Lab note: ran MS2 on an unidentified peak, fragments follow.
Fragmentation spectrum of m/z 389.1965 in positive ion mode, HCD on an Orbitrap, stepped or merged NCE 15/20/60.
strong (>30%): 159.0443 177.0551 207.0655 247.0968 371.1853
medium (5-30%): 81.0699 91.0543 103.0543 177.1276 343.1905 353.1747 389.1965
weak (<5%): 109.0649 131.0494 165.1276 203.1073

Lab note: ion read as [M+H]+, so M = 389.1965 - 1.0073 = 388.1892 Da.
Only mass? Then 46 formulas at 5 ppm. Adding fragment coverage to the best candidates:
C13H30FN4O6P +1.3 ppm, 57%
C22H28O6 +1.6 ppm, 98%
C10H29ClN10O2S +2.1 ppm, 57%
C20H30F2O3S +2.2 ppm, 85%
C16H29N4O5P +4.3 ppm, 75%
The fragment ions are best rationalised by C22H28O6 (delta +1.6 ppm, RDBE 9).
Diagnostic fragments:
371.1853 C22H27O5+, loss of water (H2O)
247.0968 C14H15O4+, loss of C8H14O2
207.0655 C11H11O4+, loss of C11H18O2
177.0551 C10H9O3+, loss of C12H20O3
159.0443 C10H7O2+, loss of C12H22O4
Parts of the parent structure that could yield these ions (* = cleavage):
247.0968 *C(C)=CCc1c(O)c2c(c(C)c1OC)COC2=O
207.0655 *Cc1c(O)c2c(c(C)c1OC)COC2=O
The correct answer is Mycophenolic acid IV, C22H28O6, SMILES COc1c(C)c2c(c(O)c1CC=C(C)CCC=C(C)CCC(=O)O)C(=O)OC2.
